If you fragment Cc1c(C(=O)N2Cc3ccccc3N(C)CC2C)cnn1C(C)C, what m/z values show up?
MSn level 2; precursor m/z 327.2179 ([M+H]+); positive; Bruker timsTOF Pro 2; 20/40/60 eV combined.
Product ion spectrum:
Product m/z,height
109.041,100
151.087,75
160.113,8
166.098,4
203.119,3
208.145,9
327.219,18
